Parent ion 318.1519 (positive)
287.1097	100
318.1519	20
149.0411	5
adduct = [M+H]+
formula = C18H23NO2S
fragments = 287.1097 C17H19O2S+, 149.0411 C9H9S+
neutral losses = CH5N (methylamine) to 287.1097
smiles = CNC(C)Cc1ccccc1Sc1ccc(OC)c(OC)c1
instrument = Orbitrap ID-X
collision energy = NCE 15
